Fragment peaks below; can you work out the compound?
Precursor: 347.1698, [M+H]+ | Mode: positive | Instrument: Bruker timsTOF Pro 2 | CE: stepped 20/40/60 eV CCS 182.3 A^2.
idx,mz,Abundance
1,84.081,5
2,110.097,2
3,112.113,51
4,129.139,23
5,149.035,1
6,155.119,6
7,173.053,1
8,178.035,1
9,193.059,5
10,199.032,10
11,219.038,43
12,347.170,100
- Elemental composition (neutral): C15H21F3N4O2
- What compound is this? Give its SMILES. CCN1CCC(NC(=O)Nc2cnc(C(F)(F)F)cc2OC)CC1
